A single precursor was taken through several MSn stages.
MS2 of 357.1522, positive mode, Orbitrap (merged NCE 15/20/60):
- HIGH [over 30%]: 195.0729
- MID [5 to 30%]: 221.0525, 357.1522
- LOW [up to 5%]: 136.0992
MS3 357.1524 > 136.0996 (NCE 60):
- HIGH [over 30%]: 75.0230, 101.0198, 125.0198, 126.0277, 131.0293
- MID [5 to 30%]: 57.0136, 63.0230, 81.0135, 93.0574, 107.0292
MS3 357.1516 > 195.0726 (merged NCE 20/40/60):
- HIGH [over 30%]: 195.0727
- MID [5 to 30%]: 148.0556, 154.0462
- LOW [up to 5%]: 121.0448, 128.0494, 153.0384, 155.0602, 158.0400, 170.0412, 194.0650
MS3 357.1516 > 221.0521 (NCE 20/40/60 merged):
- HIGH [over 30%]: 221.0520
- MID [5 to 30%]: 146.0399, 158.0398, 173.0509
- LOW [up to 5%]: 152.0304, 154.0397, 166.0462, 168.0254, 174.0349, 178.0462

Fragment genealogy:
C19H19F2N4O+ -(C11H7F2N2O)-> C8H12N2+
C19H19F2N4O+ -(C9H10N2O)-> C10H9F2N2+
C19H19F2N4O+ -(C8H12N2)-> C11H7F2N2O+
Question: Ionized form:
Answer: [M+H]+
Question: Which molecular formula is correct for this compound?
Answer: C19H18F2N4O
Question: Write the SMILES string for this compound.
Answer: Cc1cc(NC(=O)Nc2ccc(N(C)C)cc2)c2cc(F)cc(F)c2n1
